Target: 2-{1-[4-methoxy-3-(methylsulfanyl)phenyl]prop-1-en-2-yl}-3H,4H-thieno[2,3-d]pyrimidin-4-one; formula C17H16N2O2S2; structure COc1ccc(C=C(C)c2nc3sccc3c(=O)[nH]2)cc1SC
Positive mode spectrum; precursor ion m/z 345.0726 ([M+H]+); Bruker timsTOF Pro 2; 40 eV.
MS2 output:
High, above 30% of base peak: [283.054 [C15H11N2O2S+] / 297.070 [C16H13N2O2S+]]
Mid, 5-30%: [124.994 / 126.002 / 173.084 / 189.012 [C9H5N2OS+] / 191.028 [C9H7N2OS+] / 254.054 / 266.051 [C15H10N2OS+] / 267.060 [C15H11N2OS+] / 269.074 [C15H13N2OS+] / 280.044 [C16H10NO2S+] / 281.049 / 282.048 / 315.026 [C15H11N2O2S2+] / 329.042 [C16H13N2O2S2+]]
